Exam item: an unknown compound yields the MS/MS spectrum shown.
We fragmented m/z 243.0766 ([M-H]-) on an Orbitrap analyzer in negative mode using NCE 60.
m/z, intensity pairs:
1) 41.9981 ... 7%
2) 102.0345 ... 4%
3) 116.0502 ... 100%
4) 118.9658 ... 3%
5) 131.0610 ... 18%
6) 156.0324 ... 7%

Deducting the [M-H]- adduct from the precursor gives 243.0766 + 1.0073 = 244.0839 Da.
We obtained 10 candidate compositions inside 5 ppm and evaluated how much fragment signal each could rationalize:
C8H13ClN6O -0.2 ppm, 93%
C7H13N6O2P +0.5 ppm, 98%
C13H12N2O3 -3.8 ppm, 98%
Candidate C13H12N2O3 preferred (-3.8 ppm, RDBE 9); candidates such as C7H13N6O2P achieve the same coverage only with more heteroatom kinds.
So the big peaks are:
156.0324 C9H4N2O-, loss of C4H7O2
131.0610 C8H7N2-, loss of C5H4O3
116.0502 C8H6N-, loss of C5H5NO3
102.0345 C7H4N-, loss of C6H7NO3
41.9981 CNO-, loss of C12H11NO2; cyanate
Candidate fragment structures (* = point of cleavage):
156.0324 *C(=O)N(*)Cc1cccc(C#N)c1
131.0610 *N(*)Cc1cccc(C#N)c1
116.0502 *Cc1cccc(C#N)c1
102.0345 *c1cccc(C#N)c1
Identified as N#Cc1cccc(CN2C(=O)CCC2C(=O)O)c1 (molecular formula C13H12N2O3).
Spatial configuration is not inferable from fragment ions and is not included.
